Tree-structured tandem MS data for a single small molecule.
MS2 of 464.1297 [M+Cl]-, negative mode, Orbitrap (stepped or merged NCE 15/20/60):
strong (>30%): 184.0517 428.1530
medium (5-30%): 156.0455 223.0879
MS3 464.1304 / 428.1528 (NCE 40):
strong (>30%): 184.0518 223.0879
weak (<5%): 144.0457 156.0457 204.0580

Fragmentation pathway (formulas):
C24H20ClFN5O2-, minus ClH gives C24H19FN5O2-
Formula: C24H20FN5O2
Smiles: CC(NC(=O)c1cn[nH]c1-c1ccccc1F)c1ccc(NC(=O)c2ccncc2)cc1
